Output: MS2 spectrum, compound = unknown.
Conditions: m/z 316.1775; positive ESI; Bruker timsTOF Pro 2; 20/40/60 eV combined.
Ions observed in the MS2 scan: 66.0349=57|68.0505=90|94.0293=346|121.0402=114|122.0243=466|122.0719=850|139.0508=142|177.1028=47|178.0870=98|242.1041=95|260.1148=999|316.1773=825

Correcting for [M+H]+, the parent compound comes out at 316.1775 - 1.0073 = 315.1702 Da.
Elemental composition C16H21N5O2 (+2.2 ppm, RDBE 9), picked from 24 formulas within 10 ppm.
Key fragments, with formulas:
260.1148 C12H14N5O2+, loss of C4H8
242.1041 C12H12N5O+, loss of C4H10O
178.0870 C10H12NO2+, loss of C6H10N4
139.0508 C6H7N2O2+, loss of C10H15N3
122.0719 C6H8N3+, loss of C10H14N2O2
122.0243 C6H4NO2+, loss of C10H18N4
121.0402 C6H5N2O+, loss of C10H17N3O
94.0293 C5H4NO+, loss of C11H18N4O
68.0505 C4H6N+, loss of C12H16N4O2
Putative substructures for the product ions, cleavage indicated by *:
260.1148 *Oc1cc(C(=O)NCc2nc(C3CC3)n[nH]2)ccn1
242.1041 *c1cc(C(=O)NCc2nc(C3CC3)n[nH]2)ccn1
178.0870 *C(=O)c1ccnc(OC(C)CC)c1
139.0508 *NC(=O)c1ccnc(O*)c1
The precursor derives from 2-(butan-2-yloxy)-N-[(3-cyclopropyl-1H-1,2,4-triazol-5-yl)methyl]pyridine-4-carboxamide (C16H21N5O2), SMILES CCC(C)Oc1cc(C(=O)NCc2nc(C3CC3)n[nH]2)ccn1.
